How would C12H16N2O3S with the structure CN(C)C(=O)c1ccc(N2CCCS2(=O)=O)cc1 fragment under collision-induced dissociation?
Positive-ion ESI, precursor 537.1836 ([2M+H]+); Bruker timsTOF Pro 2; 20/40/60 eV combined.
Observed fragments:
mz=72.0446, abundance=39, label=C3H6NO+
mz=132.0450, abundance=27, label=C8H6NO+
mz=177.1027, abundance=30, label=C10H13N2O+
mz=224.0379, abundance=351, label=C10H10NO3S+
mz=269.0957, abundance=999, label=C12H17N2O3S+
Ion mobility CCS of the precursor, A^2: 212.6
